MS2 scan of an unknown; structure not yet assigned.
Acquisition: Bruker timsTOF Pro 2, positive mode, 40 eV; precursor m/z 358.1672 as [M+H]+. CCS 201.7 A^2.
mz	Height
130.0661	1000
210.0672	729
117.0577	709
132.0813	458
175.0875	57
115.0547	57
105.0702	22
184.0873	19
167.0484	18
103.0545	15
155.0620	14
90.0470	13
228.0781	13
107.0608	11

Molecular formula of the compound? C21H19N5O
Structure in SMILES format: Cc1cc(C(=O)NC(c2cccnc2)C2CC2)nn1-c1cccc(C#N)c1
